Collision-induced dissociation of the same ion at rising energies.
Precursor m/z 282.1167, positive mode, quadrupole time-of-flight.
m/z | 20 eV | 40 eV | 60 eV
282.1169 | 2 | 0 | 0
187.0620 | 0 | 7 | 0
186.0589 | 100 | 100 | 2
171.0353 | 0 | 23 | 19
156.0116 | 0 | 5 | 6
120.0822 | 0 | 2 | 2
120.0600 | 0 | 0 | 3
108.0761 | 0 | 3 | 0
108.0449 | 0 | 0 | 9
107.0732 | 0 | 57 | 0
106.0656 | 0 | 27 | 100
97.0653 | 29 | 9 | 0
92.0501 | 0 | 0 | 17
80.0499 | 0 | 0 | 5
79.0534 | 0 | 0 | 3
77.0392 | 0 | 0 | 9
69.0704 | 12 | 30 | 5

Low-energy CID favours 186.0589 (C8H12NO2S+), whereas high-energy CID favours 106.0656 (C7H8N+).
1. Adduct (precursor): [M+H]+
2. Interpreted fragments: 186.0589 C8H12NO2S+, 171.0353 C7H9NO2S+, 107.0732 C7H9N+, 106.0656 C7H8N+, 97.0653 C6H9O+, 92.0501 C6H6N+, 69.0704 C5H9+
3. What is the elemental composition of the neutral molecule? C14H19NO3S
4. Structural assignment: CN(C(=O)C1CCCC1)c1ccccc1S(C)(=O)=O
